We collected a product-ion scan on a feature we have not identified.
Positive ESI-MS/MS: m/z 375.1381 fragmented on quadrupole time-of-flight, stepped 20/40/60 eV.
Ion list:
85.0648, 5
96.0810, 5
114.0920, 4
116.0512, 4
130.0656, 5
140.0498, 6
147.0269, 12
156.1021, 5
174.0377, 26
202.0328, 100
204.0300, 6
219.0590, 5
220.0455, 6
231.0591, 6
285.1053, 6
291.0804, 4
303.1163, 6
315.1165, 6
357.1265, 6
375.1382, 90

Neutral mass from [M+H]+: 375.1381 - 1.0073 = 374.1308 Da.
Elemental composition C19H22N2O4S (+2.1 ppm, RDBE 10), picked from 116 formulas within 10 ppm.
Proposed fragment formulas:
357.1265 C19H21N2O3S+, loss of water (H2O)
315.1165 C17H19N2O2S+, loss of acetic acid (C2H4O2)
303.1163 C16H19N2O2S+, loss of C3H4O2
202.0328 C11H8NOS+, loss of C8H15NO3
174.0377 C10H8NS+, loss of C9H15NO4
Compound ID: 3-{1-[2-(2-methylphenyl)-1,3-thiazol-4-yl]-N-[(oxolan-2-yl)methyl]formamido}propanoic acid; molecular formula C19H22N2O4S; SMILES Cc1ccccc1-c1nc(C(=O)N(CCC(=O)O)CC2CCCO2)cs1
